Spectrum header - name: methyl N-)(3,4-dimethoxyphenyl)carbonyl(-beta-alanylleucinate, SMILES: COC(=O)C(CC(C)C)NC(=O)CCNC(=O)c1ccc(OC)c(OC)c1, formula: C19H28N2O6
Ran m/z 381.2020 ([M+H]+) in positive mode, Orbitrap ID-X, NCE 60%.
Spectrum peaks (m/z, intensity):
Major (>30%): 165.054 [C9H9O3+] | Moderate (5-30%): 155.070 [C8H11O3+], 79.054 [C6H7+], 122.036 [C7H6O2+] | Minor (<5%): 95.049 [C6H7O+], 137.059 [C8H9O2+], 109.064 [C7H9O+], 94.041 [C6H6O+]
